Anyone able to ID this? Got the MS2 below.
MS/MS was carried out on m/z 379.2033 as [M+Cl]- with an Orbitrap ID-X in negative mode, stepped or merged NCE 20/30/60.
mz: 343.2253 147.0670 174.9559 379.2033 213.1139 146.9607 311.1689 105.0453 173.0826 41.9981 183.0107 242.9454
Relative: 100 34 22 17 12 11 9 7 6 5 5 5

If [M+Cl]- is correct, the neutral compound is 379.2033 - 34.9694 = 344.2339 Da.
Mass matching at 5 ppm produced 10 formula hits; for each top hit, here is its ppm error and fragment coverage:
C16H33N4O2P -0.6 ppm, 49%
C15H29FN6O2 +0.9 ppm, 49%
C17H33ClN4O -1.1 ppm, 49%
C18H28N6O +4.2 ppm, 76%
C18H28N6O explains the most fragment signal, so it is taken as the formula (+4.2 ppm, 8 rings plus double bonds).
Proposed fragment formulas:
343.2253 C18H27N6O-, loss of hydrogen chloride (ClH)
213.1139 C12H13N4-, loss of C6H15ClN2O
173.0826 C9H9N4-, loss of C9H19ClN2O
147.0670 C7H7N4-, loss of C11H21ClN2O
105.0453 C6H5N2-, loss of C12H23ClN4O
It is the C18H28N6O compound drawn as CCN(CC)CC(=O)NCC1CC(Nc2ncnc3cc(C)[nH]c23)C1.
